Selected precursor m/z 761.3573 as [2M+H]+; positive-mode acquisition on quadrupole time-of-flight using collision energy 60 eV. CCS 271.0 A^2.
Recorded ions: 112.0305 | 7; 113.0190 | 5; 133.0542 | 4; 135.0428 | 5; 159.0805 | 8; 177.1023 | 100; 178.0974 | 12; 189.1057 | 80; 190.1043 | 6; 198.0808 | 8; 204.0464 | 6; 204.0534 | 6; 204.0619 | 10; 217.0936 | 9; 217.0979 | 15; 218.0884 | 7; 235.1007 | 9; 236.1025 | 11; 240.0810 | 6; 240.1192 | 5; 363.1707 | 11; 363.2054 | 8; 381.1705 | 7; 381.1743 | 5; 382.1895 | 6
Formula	C22H24N2O4
Fragments	198.0808 C12H10N2O+; 189.1057 C11H13N2O+; 133.0542 C8H7NO+; 112.0305 C9H4+
Smiles	CC1(C)Cc2cccc(OCC(=O)Nc3cccc(N4CCCC4=O)c3)c2O1
